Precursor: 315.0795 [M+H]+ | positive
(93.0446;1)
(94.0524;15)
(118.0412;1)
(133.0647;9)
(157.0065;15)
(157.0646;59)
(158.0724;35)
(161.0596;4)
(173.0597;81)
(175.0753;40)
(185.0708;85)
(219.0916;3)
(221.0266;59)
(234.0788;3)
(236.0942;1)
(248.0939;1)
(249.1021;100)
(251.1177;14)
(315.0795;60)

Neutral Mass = 314.0725
Candidate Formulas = C16H14N2O3S (-0.9 ppm), C13H18ClF3OS (+1.0 ppm), C14H8F2N6O (-1.7 ppm), C17H7FN6 (+1.9 ppm), C13H12F2N2O5 (+2.5 ppm); 37 CHNOPSFCl formulas within 5 ppm
Formula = C16H14N2O3S
Precursor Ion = C16H15N2O3S+
Smiles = c1(NS(=O)(=O)c2ccc3cc(OC)ccc3c2)ccccn1
Name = 6-methoxy-N-(2-pyridinyl)-2-naphthalenesulfonamide
Instrument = Orbitrap ID-X
Collision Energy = 30% (normalized)
